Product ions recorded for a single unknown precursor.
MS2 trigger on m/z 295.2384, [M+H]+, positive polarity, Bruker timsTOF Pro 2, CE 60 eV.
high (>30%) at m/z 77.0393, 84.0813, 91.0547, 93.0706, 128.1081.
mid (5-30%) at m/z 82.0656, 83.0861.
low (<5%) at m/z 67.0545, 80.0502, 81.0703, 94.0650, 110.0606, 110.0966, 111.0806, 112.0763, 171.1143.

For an [M+H]+ ion, the uncharged species has mass 295.2384 - 1.0073 = 294.2311 Da.
Filtering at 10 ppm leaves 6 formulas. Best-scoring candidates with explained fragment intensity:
C10H30N8S -1.0 ppm, 15%
C17H30N2O2 +1.3 ppm, 100%
C12H31ClN6 +4.3 ppm, 0%
C10H27FN8O +6.6 ppm, 26%
C15H29F3N2 +9.7 ppm, 14%
C17H30N2O2 accounts for m/z 171.1143 as C8H15N2O2+, something the runner-up C10H27FN8O cannot do.
Given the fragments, C17H30N2O2 is the most plausible formula (+1.3 ppm; RDBE 4).
Peak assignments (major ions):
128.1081 C7H14NO+, loss of C10H17NO
110.0966 C7H12N+, loss of C10H19NO2
110.0606 C6H8NO+, loss of C11H23NO
93.0706 C7H9+, loss of C10H22N2O2
91.0547 C7H7+, loss of C10H24N2O2
84.0813 C5H10N+, loss of C12H21NO2; tetrahydropyridinium (piperidine type)
83.0861 C6H11+, loss of C11H20N2O2
82.0656 C5H8N+, loss of C12H23NO2
77.0393 C6H5+, loss of C11H26N2O2
Bond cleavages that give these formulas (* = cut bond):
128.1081 *N1C2CCC1CC(O)C2
110.0966 *C1CC2CCC(C1)N2*
83.0861 *C1CCCCC1
The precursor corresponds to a C17H30N2O2 species with structure CC(CC1CCCCC1)NC(=O)N1C2CCC1CC(O)C2.
